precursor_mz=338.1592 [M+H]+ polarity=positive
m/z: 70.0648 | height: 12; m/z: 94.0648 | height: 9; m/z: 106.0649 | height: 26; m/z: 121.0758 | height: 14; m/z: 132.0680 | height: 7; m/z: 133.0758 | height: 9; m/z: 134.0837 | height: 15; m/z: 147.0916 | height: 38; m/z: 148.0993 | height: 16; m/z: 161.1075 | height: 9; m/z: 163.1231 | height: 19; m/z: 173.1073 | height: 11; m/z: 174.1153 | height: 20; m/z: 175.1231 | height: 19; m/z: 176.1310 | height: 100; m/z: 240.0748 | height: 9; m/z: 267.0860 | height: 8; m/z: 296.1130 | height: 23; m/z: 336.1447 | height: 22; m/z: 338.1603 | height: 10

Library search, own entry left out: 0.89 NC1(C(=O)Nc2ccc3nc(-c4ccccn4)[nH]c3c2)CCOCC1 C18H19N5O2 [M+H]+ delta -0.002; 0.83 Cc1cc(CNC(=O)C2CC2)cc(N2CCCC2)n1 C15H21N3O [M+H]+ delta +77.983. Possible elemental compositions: C16H18F3N5 (+1.5 ppm), C13H20ClN9 (-3.3 ppm), C15H23ClF3N3 (-4.0 ppm), C18H27NOS2 (-4.4 ppm); 16 CHNOPSFCl formulas within 5 ppm. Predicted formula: C16H18F3N5. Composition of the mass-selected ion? C16H19F3N5+. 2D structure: Cc1cc(CNc2nccc(C(F)(F)F)n2)cc(N2CCCC2)n1. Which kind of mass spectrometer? Orbitrap ID-X. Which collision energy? NCE 60.
